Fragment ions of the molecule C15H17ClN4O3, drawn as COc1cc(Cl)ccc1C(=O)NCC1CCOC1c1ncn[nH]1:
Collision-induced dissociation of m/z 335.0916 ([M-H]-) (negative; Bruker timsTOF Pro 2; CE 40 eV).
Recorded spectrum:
#mass	I
96.0203	59
108.0571	999
126.9961	878
151.9906	57
170.0015	563
279.0537	129
305.0807	52
335.0929	504
CCS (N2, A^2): 175.6
